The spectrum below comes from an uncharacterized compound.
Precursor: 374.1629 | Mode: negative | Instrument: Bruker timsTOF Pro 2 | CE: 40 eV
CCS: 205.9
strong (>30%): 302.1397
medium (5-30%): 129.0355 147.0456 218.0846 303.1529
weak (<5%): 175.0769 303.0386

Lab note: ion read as [M-H]-, so M = 374.1629 + 1.0073 = 375.1702 Da.
Tolerance 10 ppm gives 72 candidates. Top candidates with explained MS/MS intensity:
C16H24F3N5S -0.7 ppm, 99%
C18H22FN5O3 -1.3 ppm, 99%
C21H21N5O2 +1.7 ppm, 99%
C20H25NO6 +5.3 ppm, 99%
Peak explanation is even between C20H25NO6 and C21H21N5O2. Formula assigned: C20H25NO6 (+5.3 ppm, RDBE 9).
Main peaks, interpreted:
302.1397 C17H20NO4-, loss of C3H4O2
218.0846 C12H12NO3-, loss of C8H12O3
147.0456 C9H7O2-, loss of C11H17NO4
129.0355 C9H5O-, loss of C11H19NO5
Rough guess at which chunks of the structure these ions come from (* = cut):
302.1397 *N(C(=O)C1CC1c1ccc2c(c1)OCCO2)C1CCOCC1
218.0846 *N(*)C(=O)C1CC1c1ccc2c(c1)OCCO2
147.0456 *C(*)c1ccc2c(c1)OCCO2
Spectrum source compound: C1C(C(=O)N(CCC(=O)O)C2CCOCC2)C1c1ccc2c(c1)OCCO2, C20H25NO6.
